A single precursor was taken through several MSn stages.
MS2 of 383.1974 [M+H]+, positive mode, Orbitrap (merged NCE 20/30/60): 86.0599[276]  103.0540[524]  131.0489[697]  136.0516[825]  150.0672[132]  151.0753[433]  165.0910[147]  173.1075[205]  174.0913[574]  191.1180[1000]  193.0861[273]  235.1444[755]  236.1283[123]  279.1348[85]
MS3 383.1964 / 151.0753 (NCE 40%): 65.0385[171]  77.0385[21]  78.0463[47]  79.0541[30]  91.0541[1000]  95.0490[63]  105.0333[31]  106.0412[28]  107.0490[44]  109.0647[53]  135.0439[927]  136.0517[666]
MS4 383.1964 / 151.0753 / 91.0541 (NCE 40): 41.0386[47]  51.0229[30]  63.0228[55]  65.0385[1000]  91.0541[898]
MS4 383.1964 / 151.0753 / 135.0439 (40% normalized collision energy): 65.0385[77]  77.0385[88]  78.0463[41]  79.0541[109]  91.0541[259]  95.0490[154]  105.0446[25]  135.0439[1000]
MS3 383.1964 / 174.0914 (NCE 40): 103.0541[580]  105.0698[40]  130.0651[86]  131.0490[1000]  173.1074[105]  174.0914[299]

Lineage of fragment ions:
C22H27N2O4+, minus C13H16N2O2 gives C9H11O2+, minus C2H4O2 gives C7H7+
C22H27N2O4+, minus C13H16N2O2 gives C9H11O2+, minus CH4 gives C8H7O2+
C22H27N2O4+, minus C11H15NO3 gives C11H12NO+
Question: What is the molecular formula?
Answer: C22H26N2O4
Question: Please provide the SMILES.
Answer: COc1cccc(CCC(=O)N2CCNC(=O)CC2c2ccccc2)c1OC
